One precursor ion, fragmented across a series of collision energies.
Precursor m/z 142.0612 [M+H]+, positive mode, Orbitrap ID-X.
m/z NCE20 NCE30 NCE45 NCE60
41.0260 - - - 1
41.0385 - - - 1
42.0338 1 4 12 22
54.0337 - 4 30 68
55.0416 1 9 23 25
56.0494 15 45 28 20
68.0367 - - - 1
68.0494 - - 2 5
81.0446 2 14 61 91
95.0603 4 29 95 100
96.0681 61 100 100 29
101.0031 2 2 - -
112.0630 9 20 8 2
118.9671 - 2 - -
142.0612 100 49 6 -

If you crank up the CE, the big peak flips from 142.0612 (C5H8N3O2+) to 95.0603 (C5H7N2+).
FRAGMENTS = 96.0681 C5H8N2+, 95.0603 C5H7N2+, 81.0446 C4H5N2+
FORMULA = C5H7N3O2
NAME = dimetridazole
SMILES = Cc1ncc([N+](=O)[O-])n1C
